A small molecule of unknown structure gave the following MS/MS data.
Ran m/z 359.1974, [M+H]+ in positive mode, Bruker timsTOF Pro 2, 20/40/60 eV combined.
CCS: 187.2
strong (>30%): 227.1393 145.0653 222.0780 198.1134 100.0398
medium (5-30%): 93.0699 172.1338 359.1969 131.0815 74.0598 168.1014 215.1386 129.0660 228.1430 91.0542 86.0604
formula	C20H26N2O4
smiles	N1(C(=O)NCc2c(C)oc3ccccc23)CCOC2(CCOCC2)CC1
